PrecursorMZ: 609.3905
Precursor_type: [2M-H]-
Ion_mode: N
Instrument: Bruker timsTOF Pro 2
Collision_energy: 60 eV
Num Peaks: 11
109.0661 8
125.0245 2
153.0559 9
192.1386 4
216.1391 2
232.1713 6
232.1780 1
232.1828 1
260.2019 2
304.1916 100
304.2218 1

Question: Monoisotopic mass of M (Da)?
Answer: 305.1991
Question: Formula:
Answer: C18H27NO3
Question: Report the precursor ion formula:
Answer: C36H53N2O6-
Question: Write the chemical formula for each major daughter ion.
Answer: 304.1916 C18H26NO3-, 232.1713 C15H22NO-, 192.1386 C12H18NO-, 153.0559 C8H9O3-, 109.0661 C7H9O-
Question: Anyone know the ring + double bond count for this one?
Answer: 6
Question: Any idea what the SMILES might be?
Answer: O=C(O)CC1(CC(=O)N2CCCC3(CC=CCC3)C2)CCC1
